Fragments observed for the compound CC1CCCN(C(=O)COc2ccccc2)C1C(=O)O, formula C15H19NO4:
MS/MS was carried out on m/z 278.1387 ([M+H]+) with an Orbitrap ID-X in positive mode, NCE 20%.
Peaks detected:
232.1334, 100 [C14H18NO2+]
204.1384, 13 [C13H18NO+]
278.1390, 11 [C15H20NO4+]
98.0963, 9 [C6H12N+]
156.1019, 9 [C8H14NO2+]
107.0491, 6 [C7H7O+]
260.1281, 4 [C15H18NO3+]
139.0992, 2 [C8H13NO+]
144.1019, 2 [C7H14NO2+]
